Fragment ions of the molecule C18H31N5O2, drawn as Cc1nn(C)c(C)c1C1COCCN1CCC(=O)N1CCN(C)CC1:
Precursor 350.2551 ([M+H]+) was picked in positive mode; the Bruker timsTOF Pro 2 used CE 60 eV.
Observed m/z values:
82.0652 45
98.0606 110
99.0921 37
100.0762 37
101.1078 203
112.0761 46
123.0922 1000
127.0869 58
137.1080 186
153.1028 92
155.1185 53
CCS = 185.0
